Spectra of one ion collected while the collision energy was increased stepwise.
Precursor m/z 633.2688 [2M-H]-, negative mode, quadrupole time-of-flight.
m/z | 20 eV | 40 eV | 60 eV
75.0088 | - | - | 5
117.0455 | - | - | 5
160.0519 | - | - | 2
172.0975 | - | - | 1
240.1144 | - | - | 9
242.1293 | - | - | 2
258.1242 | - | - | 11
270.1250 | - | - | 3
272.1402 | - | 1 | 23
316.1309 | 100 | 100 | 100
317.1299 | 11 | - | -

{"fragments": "316.1309 C16H18N3O4-; 272.1402 C15H18N3O2-; 258.1242 C14H16N3O2-", "formula": "C16H19N3O4", "smiles": "O=C(O)COCC1CCN(C(=O)c2cc3cccnc3[nH]2)CC1"}
